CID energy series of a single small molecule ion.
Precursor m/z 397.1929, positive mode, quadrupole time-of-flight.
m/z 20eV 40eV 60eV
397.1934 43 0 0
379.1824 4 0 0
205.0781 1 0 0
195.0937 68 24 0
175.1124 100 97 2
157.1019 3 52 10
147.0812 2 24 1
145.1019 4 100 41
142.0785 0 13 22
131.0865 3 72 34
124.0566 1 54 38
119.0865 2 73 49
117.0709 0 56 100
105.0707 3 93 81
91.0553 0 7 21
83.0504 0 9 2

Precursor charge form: [M+H]+
From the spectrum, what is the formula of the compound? C23H25FN2O3
Elucidated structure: Cc1ccc(C2(C(=O)NC3CCN(c4ccccc4F)C3=O)CCOCC2)cc1
